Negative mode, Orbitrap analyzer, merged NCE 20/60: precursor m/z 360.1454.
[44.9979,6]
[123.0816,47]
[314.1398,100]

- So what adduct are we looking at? [M+HCOO]-
- What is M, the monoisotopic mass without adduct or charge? 315.1471
- What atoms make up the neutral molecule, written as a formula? C18H21NO4
- How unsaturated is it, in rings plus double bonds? 9
- Structure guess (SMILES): C(C)c1ccc(CCC(=O)Nc2ccc(C(=O)OCC)cc2)o1
